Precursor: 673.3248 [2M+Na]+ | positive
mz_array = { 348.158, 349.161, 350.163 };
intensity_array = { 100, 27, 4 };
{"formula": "C20H23NO3", "fragments": "348.158 C20H23NNaO3+", "instrument": "Bruker timsTOF Pro 2", "collision_energy": "40 eV", "ccs": "262.1"}
